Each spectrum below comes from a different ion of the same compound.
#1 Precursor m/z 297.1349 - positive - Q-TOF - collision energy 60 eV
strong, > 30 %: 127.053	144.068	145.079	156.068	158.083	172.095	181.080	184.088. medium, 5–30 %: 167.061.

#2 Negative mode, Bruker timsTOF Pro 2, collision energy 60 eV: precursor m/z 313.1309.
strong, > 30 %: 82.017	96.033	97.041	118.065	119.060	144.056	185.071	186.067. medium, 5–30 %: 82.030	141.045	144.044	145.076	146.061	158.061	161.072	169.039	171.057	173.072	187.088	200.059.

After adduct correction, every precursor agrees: 314.1382 from 297.1349 as [M+H-H2O]+, 314.1382 from 313.1309 as [M-H]-.
- what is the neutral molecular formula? C16H18N4O3
- Annotated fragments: from the [M+H-H2O]+ precursor, 184.088 C11H10N3+, 158.083 C10H10N2+, 156.068 C10H8N2+, 144.068 C9H8N2+, 127.053 C10H7+
- Deduced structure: Cc1cc(NC(=O)C(C)Nc2ccc3c(c2)NC(=O)CC3)no1
